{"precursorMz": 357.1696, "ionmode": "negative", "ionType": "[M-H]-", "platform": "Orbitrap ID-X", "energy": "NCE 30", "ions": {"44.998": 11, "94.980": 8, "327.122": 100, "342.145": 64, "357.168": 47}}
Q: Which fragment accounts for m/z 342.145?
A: C20H22O5-
Q: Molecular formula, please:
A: C21H26O5
Q: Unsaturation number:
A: 9
Q: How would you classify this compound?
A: Cyclic diarylheptanoids
Q: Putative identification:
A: Myricanol
Q: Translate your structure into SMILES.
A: COc1c(O)c2cc(c1OC)-c1cc(ccc1O)CCC(O)CCCC2
